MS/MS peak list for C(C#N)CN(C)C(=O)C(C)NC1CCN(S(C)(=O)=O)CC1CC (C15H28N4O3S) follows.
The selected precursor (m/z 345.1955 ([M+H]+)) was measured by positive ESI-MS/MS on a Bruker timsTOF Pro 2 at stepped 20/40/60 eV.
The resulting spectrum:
84.081 (13, C5H10N+), 110.097 (16, C7H12N+), 112.112 (34, C7H14N+), 162.058 (13, C6H12NO2S+), 190.090 (41, C8H16NO2S+), 233.132 (57, C10H21N2O2S+), 345.196 (100, C15H29N4O3S+)
